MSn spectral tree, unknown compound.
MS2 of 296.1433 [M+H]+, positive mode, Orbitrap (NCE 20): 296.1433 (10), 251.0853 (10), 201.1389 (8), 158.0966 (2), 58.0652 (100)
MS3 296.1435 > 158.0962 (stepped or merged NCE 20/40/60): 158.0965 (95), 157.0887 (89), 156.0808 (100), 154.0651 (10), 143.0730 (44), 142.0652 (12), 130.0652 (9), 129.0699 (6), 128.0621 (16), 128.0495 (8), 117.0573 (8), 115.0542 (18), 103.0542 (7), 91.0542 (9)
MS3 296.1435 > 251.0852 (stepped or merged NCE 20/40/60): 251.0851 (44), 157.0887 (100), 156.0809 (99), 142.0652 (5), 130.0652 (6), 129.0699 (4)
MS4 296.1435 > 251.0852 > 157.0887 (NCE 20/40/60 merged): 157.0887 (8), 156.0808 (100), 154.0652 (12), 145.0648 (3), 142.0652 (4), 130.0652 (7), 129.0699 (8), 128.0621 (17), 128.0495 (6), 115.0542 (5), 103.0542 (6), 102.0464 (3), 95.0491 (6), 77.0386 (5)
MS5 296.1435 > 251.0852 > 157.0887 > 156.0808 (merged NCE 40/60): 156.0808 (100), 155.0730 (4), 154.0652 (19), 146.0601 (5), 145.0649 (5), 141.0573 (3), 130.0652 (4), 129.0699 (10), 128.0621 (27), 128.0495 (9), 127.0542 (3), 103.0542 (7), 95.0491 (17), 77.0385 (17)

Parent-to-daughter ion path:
C14H22N3O2S+ -(C3H10N2O2S)-> C11H12N+
C14H22N3O2S+ -(C2H7N)-> C12H15N2O2S+ -(CH4NO2S)-> C11H11N+ -(H)-> C11H10N+
FORMULA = C14H21N3O2S
NAME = sumatriptan
SMILES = CNS(=O)(=O)Cc1ccc2[nH]cc(CCN(C)C)c2c1
